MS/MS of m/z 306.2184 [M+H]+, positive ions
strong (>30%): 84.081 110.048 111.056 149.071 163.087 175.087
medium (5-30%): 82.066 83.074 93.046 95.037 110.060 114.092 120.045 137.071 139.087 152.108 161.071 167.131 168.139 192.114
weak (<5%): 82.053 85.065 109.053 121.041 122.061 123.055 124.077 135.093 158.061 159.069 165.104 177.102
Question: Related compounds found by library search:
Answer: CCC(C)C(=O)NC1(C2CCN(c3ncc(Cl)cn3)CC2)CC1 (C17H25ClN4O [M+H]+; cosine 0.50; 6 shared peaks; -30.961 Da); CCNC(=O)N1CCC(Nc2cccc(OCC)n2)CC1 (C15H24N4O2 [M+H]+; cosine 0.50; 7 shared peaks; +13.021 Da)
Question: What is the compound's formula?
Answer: C17H27N3O2
Question: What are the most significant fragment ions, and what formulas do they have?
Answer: 175.087 C10H11N2O+; 163.087 C9H11N2O+; 111.056 C5H7N2O+
Question: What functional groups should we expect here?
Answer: amide; pyridine; piperidine
Question: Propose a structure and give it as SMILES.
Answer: CCOc1ncccc1NC1CCN(C(=O)C(C)(C)C)CC1
Question: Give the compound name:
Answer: 1-{4-[(2-ethoxypyridin-3-yl)amino]piperidin-1-yl}-2,2-dimethylpropan-1-one
Question: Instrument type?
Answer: Bruker timsTOF Pro 2
Question: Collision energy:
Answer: 40 eV
Question: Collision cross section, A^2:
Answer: 175.8
